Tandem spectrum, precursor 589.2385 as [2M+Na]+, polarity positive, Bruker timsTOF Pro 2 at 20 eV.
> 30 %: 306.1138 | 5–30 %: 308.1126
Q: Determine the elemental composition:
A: C14H21NO3S
